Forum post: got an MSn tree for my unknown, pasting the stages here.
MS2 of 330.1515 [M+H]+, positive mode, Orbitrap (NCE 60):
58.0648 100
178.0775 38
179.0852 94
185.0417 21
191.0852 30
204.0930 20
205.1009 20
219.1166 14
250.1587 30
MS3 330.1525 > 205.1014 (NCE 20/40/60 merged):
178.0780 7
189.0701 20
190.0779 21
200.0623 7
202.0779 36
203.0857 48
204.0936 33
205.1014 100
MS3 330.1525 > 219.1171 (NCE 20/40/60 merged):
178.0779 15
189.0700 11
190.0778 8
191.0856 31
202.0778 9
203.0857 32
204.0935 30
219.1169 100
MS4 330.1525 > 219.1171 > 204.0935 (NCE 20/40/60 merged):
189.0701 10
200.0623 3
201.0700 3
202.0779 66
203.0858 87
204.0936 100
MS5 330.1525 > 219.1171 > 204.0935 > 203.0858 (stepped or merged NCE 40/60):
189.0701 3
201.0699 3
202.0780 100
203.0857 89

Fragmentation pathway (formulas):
C19H24NO2S+ -(C3H11NO2S)-> C16H13+
C19H24NO2S+ -(C2H9NO2S)-> C17H15+ -(CH3)-> C16H12+ -(H)-> C16H11+
formula: C19H23NO2S
smiles: CN(C)CCCC1c2ccccc2-c2ccccc2CS1(=O)=O
